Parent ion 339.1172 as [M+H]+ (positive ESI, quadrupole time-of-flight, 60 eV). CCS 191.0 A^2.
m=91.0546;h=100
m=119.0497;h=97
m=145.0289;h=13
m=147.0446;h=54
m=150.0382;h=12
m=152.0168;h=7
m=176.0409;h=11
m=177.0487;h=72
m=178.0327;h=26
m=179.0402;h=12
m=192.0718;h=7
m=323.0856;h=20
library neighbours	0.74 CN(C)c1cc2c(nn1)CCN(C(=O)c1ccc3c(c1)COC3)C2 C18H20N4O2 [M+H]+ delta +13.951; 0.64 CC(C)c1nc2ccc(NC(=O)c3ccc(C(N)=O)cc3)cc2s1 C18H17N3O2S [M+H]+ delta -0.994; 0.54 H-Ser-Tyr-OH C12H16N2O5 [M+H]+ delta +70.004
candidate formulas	C19H18N2O2S (+3.0 ppm), C8H18ClF3N6O3 (+5.4 ppm), C12H18F3N4O2P (-6.0 ppm), C14H18F4N2OS (+6.9 ppm), C21H19ClO2 (+7.6 ppm); 79 CHNOPSFCl formulas within 10 ppm
formula	C19H18N2O2S
precursor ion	C19H19N2O2S+
fragments	177.0487 C9H9N2S+, 119.0497 C8H7O+, 91.0546 C7H7+
smiles	CC(C)c1nc2ccc(NC(=O)c3ccc4c(c3)COC4)cc2s1
